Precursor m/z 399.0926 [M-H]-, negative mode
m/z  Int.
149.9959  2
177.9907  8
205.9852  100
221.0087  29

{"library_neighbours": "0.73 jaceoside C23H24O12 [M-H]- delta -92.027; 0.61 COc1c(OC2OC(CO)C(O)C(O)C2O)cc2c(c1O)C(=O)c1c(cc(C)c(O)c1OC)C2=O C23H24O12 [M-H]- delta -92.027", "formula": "C17H20O11", "fragments": "221.0087 C10H5O6-", "class": "Coumarins and derivatives / Coumarin glycosides", "smiles": "COc1c(OC2OC(CO)C(O)C(O)C2O)c(OC)c2oc(=O)ccc2c1O", "name": "5-Hydroxyisofraxidin 7-beta-D-Glucoside", "instrument": "Orbitrap ID-X", "collision_energy": "60% (normalized)"}
